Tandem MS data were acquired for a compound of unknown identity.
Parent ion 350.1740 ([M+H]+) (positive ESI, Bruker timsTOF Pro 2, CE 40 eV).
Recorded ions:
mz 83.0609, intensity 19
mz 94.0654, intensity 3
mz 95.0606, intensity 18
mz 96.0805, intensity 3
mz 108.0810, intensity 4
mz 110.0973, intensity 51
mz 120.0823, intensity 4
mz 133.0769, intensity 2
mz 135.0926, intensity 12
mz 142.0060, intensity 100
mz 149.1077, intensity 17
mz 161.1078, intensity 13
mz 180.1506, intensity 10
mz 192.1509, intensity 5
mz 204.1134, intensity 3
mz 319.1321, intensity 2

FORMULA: C17H24ClN5O
SMILES: CN1CCCC(CNC(=O)c2cc(Cl)cn2C)C1c1cncn1C
